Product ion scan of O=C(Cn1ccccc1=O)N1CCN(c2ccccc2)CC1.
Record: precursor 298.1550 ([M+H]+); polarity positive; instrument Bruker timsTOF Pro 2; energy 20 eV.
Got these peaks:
136.0398 Th, 1.00; 163.1234 Th, 0.17; 108.0450 Th, 0.07
Ion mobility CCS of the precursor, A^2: 162.8
